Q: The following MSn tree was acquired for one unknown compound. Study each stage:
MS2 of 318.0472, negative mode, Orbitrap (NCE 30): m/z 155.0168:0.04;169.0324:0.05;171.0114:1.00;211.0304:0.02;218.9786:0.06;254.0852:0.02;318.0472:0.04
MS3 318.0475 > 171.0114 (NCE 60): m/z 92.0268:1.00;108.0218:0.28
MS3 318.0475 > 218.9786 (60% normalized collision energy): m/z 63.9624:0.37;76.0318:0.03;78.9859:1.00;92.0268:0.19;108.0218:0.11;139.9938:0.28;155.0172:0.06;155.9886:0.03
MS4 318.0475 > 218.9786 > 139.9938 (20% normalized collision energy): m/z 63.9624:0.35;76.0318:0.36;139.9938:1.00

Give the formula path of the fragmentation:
C12H16NO5S2- -(C5H9NO)-> C7H7O4S2- -(CH3O2S)-> C6H4O2S-
{"adduct": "[M-H]-", "formula": "C12H17NO5S2", "smiles": "CS(=O)(=O)c1ccc(S(=O)(=O)NC2(CO)CCC2)cc1"}
